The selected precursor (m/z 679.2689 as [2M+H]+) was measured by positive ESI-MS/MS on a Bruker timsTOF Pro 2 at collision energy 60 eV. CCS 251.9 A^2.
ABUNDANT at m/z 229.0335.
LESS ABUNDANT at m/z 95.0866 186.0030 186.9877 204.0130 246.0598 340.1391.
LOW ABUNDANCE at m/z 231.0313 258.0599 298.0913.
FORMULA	C17H22FNO3S
PRECURSOR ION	C34H45F2N2O6S2+
FRAGMENTS	258.0599 C11H13FNO3S+; 246.0598 C10H13FNO3S+; 229.0335 C10H10FO3S+; 204.0130 C7H7FNO3S+; 95.0866 C7H11+
GROUPS	amide; sulfone; benzene ring; aryl fluoride
NAME	N-[(cyclohex-3-en-1-yl)methyl]-2-fluoro-5-(propane-2-sulfonyl)benzamide
SMILES	CC(C)S(=O)(=O)c1ccc(F)c(C(=O)NCC2CC=CCC2)c1
